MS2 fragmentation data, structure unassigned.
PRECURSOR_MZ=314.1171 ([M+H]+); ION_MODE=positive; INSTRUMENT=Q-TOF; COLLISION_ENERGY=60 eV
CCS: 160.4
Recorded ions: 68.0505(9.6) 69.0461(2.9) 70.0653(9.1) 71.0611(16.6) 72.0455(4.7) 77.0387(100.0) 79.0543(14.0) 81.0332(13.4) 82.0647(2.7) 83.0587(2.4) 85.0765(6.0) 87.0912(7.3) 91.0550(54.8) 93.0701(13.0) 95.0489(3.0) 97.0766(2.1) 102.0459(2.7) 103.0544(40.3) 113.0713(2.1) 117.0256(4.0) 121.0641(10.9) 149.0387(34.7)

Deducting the [M+H]+ adduct from the precursor gives 314.1171 - 1.0073 = 313.1098 Da.
At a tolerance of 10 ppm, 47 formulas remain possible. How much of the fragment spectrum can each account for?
C11H13F2N7O2 -0.2 ppm, 99%
C13H19N3O4S +0.6 ppm, 99%
C11H16FN7OS -7.3 ppm, 99%
In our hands C13H19N3O4S and C11H13F2N7O2 covered the product ions equally; we went with C13H19N3O4S (+0.6 ppm, RDBE 6).
Product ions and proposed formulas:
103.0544 C8H7+, loss of C5H13N3O4S
91.0550 C7H7+, loss of C6H13N3O4S
79.0543 C6H7+, loss of C7H13N3O4S
77.0387 C6H5+, loss of C7H15N3O4S
71.0611 C3H7N2+, loss of C10H13NO4S
Spectrum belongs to 4-{[2-(furan-2-yl)pyrrolidin-1-yl]sulfonyl}-3-methylpiperazin-2-one (C13H19N3O4S); structure given as CC1C(=O)NCCN1S(=O)(=O)N1CCCC1c1ccco1.
